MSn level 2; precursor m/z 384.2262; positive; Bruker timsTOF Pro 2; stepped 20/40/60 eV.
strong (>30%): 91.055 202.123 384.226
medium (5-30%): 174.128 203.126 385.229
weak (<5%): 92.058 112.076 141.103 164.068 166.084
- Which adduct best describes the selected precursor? [M+H]+
- Exact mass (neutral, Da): 383.2184
- What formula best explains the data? C20H28F3N3O
- Number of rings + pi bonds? 7
- Name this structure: 1-benzyl-N-{[1-(2,2,2-trifluoroethyl)pyrrolidin-3-yl]methyl}piperidine-4-carboxamide
- Tentative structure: O=C(NCC1CCN(CC(F)(F)F)C1)C1CCN(Cc2ccccc2)CC1
